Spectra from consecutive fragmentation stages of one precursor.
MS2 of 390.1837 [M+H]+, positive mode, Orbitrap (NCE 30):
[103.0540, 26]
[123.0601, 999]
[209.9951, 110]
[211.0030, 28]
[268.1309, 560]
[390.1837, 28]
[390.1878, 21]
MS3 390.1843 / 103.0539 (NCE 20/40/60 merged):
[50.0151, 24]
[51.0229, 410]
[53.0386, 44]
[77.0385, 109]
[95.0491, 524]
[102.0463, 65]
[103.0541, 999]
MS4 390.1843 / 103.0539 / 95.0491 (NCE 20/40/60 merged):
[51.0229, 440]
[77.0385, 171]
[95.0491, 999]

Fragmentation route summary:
C21H21FN7+, minus C13H14FN7 gives C8H7+
Which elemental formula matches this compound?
C21H20FN7
Annotated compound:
ilginatinib
Resolved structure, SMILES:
CC(Nc1cc(-c2cnn(C)c2)cc(Nc2cnccn2)n1)c1ccc(F)cc1
